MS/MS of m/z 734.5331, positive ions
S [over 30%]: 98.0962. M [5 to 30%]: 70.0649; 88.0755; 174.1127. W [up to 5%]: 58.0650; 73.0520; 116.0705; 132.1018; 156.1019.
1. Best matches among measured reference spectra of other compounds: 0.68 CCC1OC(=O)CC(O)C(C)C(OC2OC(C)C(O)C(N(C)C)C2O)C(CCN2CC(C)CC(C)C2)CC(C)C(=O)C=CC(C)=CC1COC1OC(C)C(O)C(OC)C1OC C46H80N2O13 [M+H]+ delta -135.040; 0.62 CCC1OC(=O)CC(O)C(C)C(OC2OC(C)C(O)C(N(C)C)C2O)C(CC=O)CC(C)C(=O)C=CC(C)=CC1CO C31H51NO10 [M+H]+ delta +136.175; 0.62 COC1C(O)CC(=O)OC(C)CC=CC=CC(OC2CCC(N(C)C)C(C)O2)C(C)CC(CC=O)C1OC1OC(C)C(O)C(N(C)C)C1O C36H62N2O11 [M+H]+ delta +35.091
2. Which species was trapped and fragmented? [M+H]+
3. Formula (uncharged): C41H71N3O8
4. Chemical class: Organooxygen compounds
5. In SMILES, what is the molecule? CCC1OC(=O)CC(O)C(C)C(OC2OC(C)C(O)C(N(C)C)C2O)C(CCN2CCCCC2)CC(C)C(=O)C=CC(C)=CC1CN1CCCCC1
6. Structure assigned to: Tildipirosin
7. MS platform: Orbitrap ID-X
8. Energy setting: merged NCE 20/45/60
